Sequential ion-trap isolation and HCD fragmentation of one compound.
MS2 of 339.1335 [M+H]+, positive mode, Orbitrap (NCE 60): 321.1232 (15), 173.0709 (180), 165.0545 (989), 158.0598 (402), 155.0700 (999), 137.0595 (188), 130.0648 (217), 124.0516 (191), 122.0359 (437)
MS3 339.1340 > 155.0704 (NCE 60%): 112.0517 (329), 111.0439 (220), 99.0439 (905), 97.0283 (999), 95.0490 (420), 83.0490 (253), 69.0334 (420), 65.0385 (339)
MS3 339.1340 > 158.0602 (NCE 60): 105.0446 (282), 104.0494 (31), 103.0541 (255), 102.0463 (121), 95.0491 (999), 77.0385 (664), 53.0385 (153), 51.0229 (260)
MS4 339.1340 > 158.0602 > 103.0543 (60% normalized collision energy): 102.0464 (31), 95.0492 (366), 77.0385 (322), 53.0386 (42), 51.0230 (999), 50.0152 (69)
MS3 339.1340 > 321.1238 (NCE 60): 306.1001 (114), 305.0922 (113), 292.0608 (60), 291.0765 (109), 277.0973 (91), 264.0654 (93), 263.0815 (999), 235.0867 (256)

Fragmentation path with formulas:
C19H19N2O4+ -(C9H11NO3)-> C10H8NO+ -(C2HNO)-> C8H7+
C19H19N2O4+ -(H2O)-> C19H17N2O3+
formula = C19H18N2O4
smiles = COc1cc(OC)cc(C(=O)NCc2cncc(-c3ccco3)c2)c1
